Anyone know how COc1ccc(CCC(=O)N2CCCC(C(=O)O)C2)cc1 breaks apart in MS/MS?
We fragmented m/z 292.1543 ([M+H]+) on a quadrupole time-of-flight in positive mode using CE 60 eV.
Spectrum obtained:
121.065;100%[C8H9O+] 112.076;3%[C6H10NO+] 106.042;4%[C7H6O+] 91.055;16%[C7H7+] 84.082;19%[C5H10N+] 78.047;13%[C6H6+] 77.039;14%[C6H5+]
